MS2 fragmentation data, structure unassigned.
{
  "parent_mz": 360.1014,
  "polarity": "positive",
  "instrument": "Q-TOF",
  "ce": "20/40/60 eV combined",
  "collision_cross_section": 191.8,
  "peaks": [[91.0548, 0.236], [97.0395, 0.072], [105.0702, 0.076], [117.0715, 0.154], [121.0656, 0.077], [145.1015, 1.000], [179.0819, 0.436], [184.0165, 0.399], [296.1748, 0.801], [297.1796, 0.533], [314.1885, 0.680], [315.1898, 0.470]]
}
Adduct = [M+H]+
Formula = C17H17N3O4S
Smiles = COc1ccccc1CN(C)C(=O)Cn1nc(-c2cccs2)oc1=O
